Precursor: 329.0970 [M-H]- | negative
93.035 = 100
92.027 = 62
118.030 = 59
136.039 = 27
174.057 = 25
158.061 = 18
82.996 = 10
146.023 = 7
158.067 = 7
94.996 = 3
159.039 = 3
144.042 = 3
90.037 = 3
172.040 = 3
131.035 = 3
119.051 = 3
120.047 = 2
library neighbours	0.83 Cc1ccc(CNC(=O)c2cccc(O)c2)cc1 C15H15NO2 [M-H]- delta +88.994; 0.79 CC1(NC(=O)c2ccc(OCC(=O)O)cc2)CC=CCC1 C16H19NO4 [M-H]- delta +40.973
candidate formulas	C17H18N2O3S (+1.4 ppm), C13H22F3O2PS (+3.8 ppm), C10H15FN8O2S (+6.1 ppm), C16H21Cl2FN2 (-7.0 ppm); 72 CHNOPSFCl formulas within 10 ppm
formula	C17H18N2O3S
fragments	174.057 C10H8NO2-, 136.039 C7H6NO2-, 118.030 C7H4NO-, 93.035 C6H5O-, 92.027 C6H4O-
smiles	CN1C(=O)CCC(NC(=O)c2cccc(O)c2)C1c1cccs1
name	3-hydroxy-N-[1-methyl-6-oxo-2-(thiophen-2-yl)piperidin-3-yl]benzamide
instrument	Bruker timsTOF Pro 2
collision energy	60 eV
ccs	185.3
